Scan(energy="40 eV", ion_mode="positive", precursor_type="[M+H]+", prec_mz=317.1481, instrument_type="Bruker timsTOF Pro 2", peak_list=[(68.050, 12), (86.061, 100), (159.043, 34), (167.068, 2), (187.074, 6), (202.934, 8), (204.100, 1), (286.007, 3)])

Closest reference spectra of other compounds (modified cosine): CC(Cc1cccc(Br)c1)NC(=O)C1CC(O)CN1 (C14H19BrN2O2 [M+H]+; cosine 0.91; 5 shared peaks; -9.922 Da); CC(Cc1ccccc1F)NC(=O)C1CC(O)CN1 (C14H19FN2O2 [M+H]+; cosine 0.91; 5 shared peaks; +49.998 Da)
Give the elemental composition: C15H19F3N2O2
Which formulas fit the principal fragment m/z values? 159.043 C8H6F3+; 86.061 C4H8NO+; 68.050 C4H6N+
Give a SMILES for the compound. CC(Cc1ccc(C(F)(F)F)cc1)NC(=O)C1CC(O)CN1
Compound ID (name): 4-hydroxy-N-{1-[4-(trifluoromethyl)phenyl]propan-2-yl}pyrrolidine-2-carboxamide
